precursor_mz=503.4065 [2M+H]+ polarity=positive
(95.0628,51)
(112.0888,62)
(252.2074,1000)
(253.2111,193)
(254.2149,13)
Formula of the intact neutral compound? C14H25N3O. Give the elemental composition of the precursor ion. C28H51N6O2+. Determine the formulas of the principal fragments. 252.2074 C14H26N3O+, 112.0888 C5H10N3+. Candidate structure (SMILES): CCCCC(CC)CC(=O)Nc1c(C)n[nH]c1C. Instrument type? Bruker timsTOF Pro 2. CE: stepped 20/40/60 eV. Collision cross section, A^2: 245.0.
